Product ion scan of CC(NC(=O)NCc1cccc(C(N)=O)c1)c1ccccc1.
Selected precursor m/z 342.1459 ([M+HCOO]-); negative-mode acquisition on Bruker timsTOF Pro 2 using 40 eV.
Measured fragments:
dominant: 147.0559 [C8H7N2O-]	175.0514 [C9H7N2O2-]. intermediate: 77.0392 [C6H5-]	120.0434	131.0361	149.0738 [C8H9N2O-]	157.0401 [C9H5N2O-]	296.1393 [C17H18N3O2-]. minor: 132.0451 [C8H6NO-].
